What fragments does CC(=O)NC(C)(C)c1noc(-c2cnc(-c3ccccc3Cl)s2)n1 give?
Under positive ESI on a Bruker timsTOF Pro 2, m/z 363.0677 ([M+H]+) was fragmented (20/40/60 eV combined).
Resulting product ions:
TALL (above 30% of base peak): 193.983 [C9H5ClNS+], 221.979, 304.031 [C14H11ClN3OS+], 321.058 [C14H14ClN4OS+]
MEDIUM (5-30%): 220.994, 264.000 [C11H7ClN3OS+], 363.070 [C16H16ClN4O2S+]
SHORT (below 5%): 100.077 [C5H10NO+], 138.011, 150.011, 154.972, 159.014 [C9H5NS+], 236.989, 263.005
